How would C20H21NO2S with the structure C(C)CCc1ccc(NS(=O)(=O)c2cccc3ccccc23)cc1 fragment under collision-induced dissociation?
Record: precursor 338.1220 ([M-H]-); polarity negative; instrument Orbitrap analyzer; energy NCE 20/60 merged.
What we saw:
+ (≤ 5 %): 150.0554
++ (5–30 %): 143.0495, 147.1045 [C10H13N-], 148.1123 [C10H14N-], 191.0163 [C10H7O2S-], 274.1591
+++ (> 30 %): 338.1218 [C20H20NO2S-]
